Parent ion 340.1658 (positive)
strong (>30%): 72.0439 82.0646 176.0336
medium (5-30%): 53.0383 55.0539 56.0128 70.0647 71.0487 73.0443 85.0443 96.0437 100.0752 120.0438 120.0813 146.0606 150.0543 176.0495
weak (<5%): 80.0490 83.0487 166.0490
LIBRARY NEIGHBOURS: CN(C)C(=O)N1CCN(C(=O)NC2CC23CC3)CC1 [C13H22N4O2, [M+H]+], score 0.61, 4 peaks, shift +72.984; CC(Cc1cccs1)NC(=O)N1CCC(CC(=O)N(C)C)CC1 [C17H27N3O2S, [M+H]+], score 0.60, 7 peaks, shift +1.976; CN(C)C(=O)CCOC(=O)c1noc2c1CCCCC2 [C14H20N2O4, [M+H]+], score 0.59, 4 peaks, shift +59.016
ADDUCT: [M+H]+
NEUTRAL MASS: 339.1594
CANDIDATE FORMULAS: C9H19F2N9O3 (+1.9 ppm), C7H21F4N9S (+2.5 ppm), C11H25N5O5S (+2.6 ppm), C16H22FN3O4 (-2.7 ppm), C18H26ClNO3 (-4.7 ppm); 23 CHNOPSFCl formulas within 5 ppm
FORMULA: C16H22FN3O4
FRAGMENTS: 176.0336 C9H6NO3+, 82.0646 C5H8N+, 72.0439 C3H6NO+
DIAGNOSTIC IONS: 70.0647 = pyrrolinium (proline/pyrrolidine immonium)
SMILES: COc1cc(C(=O)N(C)C)ccc1NC(=O)N1CCC(F)(CO)C1
INSTRUMENT: Orbitrap ID-X
COLLISION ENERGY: NCE 60
